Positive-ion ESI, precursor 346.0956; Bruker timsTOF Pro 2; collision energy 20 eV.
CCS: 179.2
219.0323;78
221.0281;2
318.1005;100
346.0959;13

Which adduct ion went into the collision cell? [M+H-NH3]+. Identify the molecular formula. C17H19ClN4O3. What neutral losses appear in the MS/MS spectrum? CO (carbon monoxide) to 318.1005. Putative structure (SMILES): Cc1cn(-c2ccccc2Cl)nc1C(=O)N1CCOC(C)C1C(N)=O.
